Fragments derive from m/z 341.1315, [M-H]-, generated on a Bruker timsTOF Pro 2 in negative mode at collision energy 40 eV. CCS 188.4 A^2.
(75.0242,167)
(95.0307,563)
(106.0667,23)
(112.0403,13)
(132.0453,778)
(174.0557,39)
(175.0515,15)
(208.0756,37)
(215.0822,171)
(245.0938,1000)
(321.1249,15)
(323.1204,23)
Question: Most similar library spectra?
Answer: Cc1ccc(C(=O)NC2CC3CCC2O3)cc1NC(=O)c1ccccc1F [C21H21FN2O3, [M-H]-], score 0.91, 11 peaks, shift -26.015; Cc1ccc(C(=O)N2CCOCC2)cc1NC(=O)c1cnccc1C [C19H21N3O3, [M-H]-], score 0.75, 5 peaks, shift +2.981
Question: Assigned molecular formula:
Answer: C19H19FN2O3
Question: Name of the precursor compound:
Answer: 3-(2-fluorobenzamido)-4-methyl-N-[(3R)-oxolan-3-yl]benzamide
Question: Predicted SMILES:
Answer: Cc1ccc(C(=O)NC2CCOC2)cc1NC(=O)c1ccccc1F
